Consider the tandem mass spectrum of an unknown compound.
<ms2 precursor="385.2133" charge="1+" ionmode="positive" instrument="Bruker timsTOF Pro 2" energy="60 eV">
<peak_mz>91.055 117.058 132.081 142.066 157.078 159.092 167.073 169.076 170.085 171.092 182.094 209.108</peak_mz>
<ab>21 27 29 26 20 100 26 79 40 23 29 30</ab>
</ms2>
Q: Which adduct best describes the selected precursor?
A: [M+H]+
Q: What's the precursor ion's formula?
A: C22H29N2O4+
Q: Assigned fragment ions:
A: 209.108 C14H13N2+, 182.094 C10H14O3+, 171.092 C11H11N2+, 170.085 C11H10N2+, 169.076 C11H9N2+, 167.073 C12H9N+, 159.092 C10H11N2+, 142.066 C10H8N+
Q: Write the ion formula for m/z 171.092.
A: C11H11N2+
Q: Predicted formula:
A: C22H28N2O4
Q: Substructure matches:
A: ester; benzene ring; pyrazole
Q: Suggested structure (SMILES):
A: Cc1ccccc1-n1nccc1C1OCCC1C(=O)OC(C)CC1CCOC1
